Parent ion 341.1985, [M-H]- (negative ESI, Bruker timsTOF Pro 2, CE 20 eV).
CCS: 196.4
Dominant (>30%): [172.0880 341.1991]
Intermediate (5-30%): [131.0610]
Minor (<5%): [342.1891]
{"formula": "C19H26N4O2", "fragments": "172.0880 C10H10N3-", "smiles": "O=C(Nc1cn(-c2ccccc2)nc1C)NC1CC(C)(C)OC1(C)C", "name": "3-(3-methyl-1-phenyl-1H-pyrazol-4-yl)-1-(2,2,5,5-tetramethyloxolan-3-yl)urea"}
